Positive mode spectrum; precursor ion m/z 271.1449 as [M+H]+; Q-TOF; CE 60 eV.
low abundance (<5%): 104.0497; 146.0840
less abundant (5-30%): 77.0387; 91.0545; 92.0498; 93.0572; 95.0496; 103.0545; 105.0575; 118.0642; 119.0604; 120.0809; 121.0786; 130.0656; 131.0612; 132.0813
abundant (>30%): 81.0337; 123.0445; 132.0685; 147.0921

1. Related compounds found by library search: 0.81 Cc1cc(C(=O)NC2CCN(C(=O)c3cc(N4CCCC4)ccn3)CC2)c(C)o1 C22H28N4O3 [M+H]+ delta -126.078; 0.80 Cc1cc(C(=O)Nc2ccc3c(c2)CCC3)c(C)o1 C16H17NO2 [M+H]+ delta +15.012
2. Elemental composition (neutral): C16H18N2O2
3. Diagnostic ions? 77.0387 = phenyl
4. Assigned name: 2,5-dimethyl-N-(1,2,3,4-tetrahydroquinolin-6-yl)furan-3-carboxamide
5. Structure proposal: Cc1cc(C(=O)Nc2ccc3c(c2)CCCN3)c(C)o1
